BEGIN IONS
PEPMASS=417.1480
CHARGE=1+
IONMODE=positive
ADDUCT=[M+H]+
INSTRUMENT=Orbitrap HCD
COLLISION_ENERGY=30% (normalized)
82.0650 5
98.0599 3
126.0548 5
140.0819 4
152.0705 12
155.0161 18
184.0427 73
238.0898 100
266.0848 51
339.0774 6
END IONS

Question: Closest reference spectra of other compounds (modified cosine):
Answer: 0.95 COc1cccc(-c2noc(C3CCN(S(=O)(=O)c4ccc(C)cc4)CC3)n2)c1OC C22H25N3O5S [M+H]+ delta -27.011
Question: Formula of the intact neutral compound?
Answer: C21H24N2O5S
Question: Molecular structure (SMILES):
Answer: Cc1ccc(S(=O)(=O)N2CCC(C(=O)Nc3ccc4c(c3)OCCO4)CC2)cc1
